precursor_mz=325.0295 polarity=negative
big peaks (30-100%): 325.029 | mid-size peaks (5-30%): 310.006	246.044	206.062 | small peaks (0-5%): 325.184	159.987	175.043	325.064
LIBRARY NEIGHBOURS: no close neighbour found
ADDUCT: [M-H]-
CANDIDATE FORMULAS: C9H10N8O2S2 (-0.1 ppm), C13H11FN2O5S (-1.5 ppm), C14H12FO6P (+3.8 ppm), C8H14F4N2O3S2 (-4.4 ppm), C13H9ClF2N4O2 (-4.4 ppm); 52 CHNOPSFCl formulas within 5 ppm
FORMULA: C13H11FN2O5S
FRAGMENTS: 310.006 C12H7FN2O5S-
NEUTRAL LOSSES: CH3 (a methyl radical) to 310.006
SMILES: COc1ccc(C(=O)O)cc1NS(=O)(=O)c1cncc(F)c1
INSTRUMENT: Orbitrap ID-X
COLLISION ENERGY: NCE 20
